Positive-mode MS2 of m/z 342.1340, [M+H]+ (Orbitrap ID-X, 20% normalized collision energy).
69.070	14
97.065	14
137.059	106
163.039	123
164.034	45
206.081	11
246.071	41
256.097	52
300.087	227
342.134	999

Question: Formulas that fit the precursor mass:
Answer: C19H19NO5 (+1.2 ppm), C14H22F3NO3S (-1.5 ppm), C7H19F4N7O2S (+3.0 ppm); 26 CHNOPSFCl formulas within 5 ppm
Question: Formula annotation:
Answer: C19H19NO5
Question: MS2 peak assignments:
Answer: 300.087 C16H14NO5+; 256.097 C15H14NO3+; 164.034 C8H6NO3+; 163.039 C9H7O3+; 137.059 C8H9O2+
Question: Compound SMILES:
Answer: O1CCOc2ccc(C(=O)Nc3ccc(C(=O)OC(C)C)cc3)cc21
